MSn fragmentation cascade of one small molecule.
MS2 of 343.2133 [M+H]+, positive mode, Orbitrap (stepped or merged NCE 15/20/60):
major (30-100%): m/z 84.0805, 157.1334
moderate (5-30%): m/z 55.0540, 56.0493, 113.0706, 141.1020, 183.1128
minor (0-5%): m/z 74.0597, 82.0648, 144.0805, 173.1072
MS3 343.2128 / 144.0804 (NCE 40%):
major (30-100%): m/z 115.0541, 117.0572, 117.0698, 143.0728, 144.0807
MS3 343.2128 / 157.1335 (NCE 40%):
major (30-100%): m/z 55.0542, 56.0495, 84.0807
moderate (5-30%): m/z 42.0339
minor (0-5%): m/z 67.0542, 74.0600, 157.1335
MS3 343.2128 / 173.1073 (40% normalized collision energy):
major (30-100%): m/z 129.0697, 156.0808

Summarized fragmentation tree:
C19H27N4O2+, minus C9H17N3O2 gives C10H10N+
C19H27N4O2+, minus C11H10N2O gives C8H17N2O+
Anyone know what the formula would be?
C19H26N4O2
What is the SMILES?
CC(=O)N(C)C1CCN(C(=O)NCCc2cccc3[nH]ccc23)CC1
